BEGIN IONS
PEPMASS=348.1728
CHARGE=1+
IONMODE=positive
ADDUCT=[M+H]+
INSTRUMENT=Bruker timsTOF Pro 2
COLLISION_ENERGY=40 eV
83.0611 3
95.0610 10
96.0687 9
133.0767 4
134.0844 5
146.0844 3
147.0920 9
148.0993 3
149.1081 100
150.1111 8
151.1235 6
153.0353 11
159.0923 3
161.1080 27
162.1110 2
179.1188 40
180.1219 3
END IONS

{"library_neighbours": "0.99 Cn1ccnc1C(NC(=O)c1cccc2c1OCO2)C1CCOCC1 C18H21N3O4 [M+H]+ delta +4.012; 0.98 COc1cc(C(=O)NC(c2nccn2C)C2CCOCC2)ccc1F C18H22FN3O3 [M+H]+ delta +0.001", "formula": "C18H22FN3O3", "fragments": "153.0353 C8H6FO2+, 151.1235 C9H15N2+, 147.0920 C9H11N2+, 134.0844 C8H10N2+, 96.0687 C5H8N2+", "groups": "amide; methoxy; benzene ring; imidazole; aryl fluoride", "smiles": "COc1cccc(C(=O)NC(c2nccn2C)C2CCOCC2)c1F"}
